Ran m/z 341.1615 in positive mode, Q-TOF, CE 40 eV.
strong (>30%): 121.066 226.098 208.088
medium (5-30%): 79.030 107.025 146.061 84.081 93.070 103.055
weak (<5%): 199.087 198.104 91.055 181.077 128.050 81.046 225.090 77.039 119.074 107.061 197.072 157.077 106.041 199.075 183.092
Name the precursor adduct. [M+H]+
Predicted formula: C18H20N4O3
Elucidated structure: O=C(O)c1cnc(C(=O)Nc2ccc(CCN3CCCC3)cc2)cn1
